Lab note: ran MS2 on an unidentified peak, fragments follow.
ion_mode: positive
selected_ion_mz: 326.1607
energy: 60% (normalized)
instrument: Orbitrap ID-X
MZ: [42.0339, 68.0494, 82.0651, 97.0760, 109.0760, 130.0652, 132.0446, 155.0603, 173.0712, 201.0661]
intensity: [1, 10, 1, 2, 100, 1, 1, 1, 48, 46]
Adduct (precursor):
[M+H]+
Monoisotopic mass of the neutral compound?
325.1539
Q: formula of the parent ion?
C17H20N5O2+
Annotate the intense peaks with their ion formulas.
201.0661 C11H9N2O2+; 173.0712 C10H9N2O+; 109.0760 C6H9N2+; 68.0494 C4H6N+
m/z 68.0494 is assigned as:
C4H6N+
Loss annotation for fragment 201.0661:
C6H11N3
Neutral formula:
C17H19N5O2
Double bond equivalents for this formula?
11
Does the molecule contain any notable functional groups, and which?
amide, benzene ring, pyrazole, pyrimidine
Report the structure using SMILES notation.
Cc1n[nH]c(C)c1CNC(=O)CCc1nc(=O)c2ccccc2[nH]1
